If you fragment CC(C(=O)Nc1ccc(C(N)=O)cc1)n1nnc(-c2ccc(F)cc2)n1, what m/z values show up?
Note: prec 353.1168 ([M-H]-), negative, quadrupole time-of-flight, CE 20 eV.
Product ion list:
135.036: 12
135.056: 11 (C7H7N2O-)
145.040: 2 (C8H5N2O-)
151.057: 7
161.036: 66 (C8H5N2O2-)
163.042: 100 (C7H4FN4-)
204.077: 4
297.107: 2
325.110: 18
353.117: 61 (C17H14FN6O2-)
